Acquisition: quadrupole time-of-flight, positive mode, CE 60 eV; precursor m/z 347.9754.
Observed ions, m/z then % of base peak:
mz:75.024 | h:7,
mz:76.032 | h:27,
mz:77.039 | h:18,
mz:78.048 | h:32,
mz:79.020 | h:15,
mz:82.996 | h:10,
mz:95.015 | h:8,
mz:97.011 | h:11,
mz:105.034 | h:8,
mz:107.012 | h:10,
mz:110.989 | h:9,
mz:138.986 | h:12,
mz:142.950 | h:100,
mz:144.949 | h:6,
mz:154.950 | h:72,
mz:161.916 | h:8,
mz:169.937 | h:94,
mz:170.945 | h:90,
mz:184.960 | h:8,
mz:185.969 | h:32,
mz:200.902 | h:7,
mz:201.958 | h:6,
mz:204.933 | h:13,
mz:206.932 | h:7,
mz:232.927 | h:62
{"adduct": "[M+H]+", "formula": "C9H10BrN5O3S", "smiles": "COc1ccc(S(=O)(=O)Nc2nnn(C)n2)cc1Br", "name": "3-bromo-4-methoxy-N-(2-methyl-2H-1,2,3,4-tetrazol-5-yl)benzene-1-sulfonamide"}
